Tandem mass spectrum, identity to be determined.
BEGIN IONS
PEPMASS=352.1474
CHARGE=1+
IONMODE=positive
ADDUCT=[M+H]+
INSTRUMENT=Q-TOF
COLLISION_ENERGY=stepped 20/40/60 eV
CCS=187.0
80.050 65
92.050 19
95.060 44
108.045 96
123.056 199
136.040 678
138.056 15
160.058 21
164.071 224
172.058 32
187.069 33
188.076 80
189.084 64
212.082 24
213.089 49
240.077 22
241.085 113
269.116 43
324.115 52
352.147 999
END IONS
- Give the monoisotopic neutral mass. 351.1394
- What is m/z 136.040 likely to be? C7H6NO2+
- Give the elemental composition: C17H19F2N3O3
- Groups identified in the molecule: amide, pyridine
- What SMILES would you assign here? CCOc1nc(C)ccc1C(=O)NCc1ccnc(OCC(F)F)c1
